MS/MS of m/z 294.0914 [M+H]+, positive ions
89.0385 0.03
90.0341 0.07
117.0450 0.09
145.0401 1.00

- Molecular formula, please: C13H15N3O3S
- Exercise: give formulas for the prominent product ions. 145.0401 C8H5N2O+, 117.0450 C7H5N2+
- Name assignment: 4-(1H-indazole-3-carbonyl)-2-methyl-1lambda6-thiomorpholine-1,1-dione
- Elucidated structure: CC1CN(C(=O)c2n[nH]c3ccccc23)CCS1(=O)=O
- MS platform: Bruker timsTOF Pro 2
- Which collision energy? 40 eV
- CCS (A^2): 165.2
